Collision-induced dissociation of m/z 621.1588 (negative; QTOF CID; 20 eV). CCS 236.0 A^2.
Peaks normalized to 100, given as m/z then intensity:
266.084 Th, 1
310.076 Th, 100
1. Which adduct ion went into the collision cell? [2M-H]-
2. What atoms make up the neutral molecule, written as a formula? C14H17NO5S
3. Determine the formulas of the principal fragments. 310.076 C14H16NO5S-
4. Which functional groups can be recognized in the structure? carboxylic acid; amide; sulfone; benzene ring
5. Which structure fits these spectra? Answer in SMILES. CC(C(=O)O)N(C(=O)c1ccc(S(C)(=O)=O)cc1)C1CC1
